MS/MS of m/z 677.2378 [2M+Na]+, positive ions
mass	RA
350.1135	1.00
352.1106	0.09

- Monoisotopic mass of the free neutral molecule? 327.1237
- So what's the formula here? C16H22ClNO4
- Number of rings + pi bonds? 6
- Which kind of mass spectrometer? Bruker timsTOF Pro 2
- CE: 20 eV
- Collision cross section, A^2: 264.0
